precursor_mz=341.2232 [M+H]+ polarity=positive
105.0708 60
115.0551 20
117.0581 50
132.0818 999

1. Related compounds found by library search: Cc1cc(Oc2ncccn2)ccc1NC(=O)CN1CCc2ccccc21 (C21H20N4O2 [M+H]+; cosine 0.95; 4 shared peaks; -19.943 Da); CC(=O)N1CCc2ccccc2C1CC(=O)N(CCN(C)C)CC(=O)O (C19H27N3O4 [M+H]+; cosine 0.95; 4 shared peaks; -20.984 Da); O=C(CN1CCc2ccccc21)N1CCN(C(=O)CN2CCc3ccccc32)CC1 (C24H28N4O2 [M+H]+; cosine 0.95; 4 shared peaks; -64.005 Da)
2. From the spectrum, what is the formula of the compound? C21H28N2O2
3. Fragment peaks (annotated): 132.0818 C9H10N+; 117.0581 C8H7N+; 105.0708 C8H9+
4. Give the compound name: 2-(2-acetyl-1,2,3,4-tetrahydroisoquinolin-1-yl)-N-cyclopentyl-N-cyclopropylacetamide
5. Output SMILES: CC(=O)N1CCc2ccccc2C1CC(=O)N(C1CCCC1)C1CC1
6. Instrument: Bruker timsTOF Pro 2
7. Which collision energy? 60 eV
8. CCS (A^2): 184.1
